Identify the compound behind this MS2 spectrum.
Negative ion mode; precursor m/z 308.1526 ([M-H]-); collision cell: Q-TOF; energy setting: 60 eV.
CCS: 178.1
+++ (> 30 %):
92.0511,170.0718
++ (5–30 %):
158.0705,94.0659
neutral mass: 309.1590
precursor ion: C17H18N5O-
fragments: 170.0718 C10H8N3-, 158.0705 C9H8N3-, 94.0659 C6H8N-, 92.0511 C6H6N-
formula: C17H19N5O
rdbe: 11
groups: amide, nitrile, benzene ring
smiles: N#CC1(C(=O)NCCc2nc(-c3ccccc3)n[nH]2)CCCC1
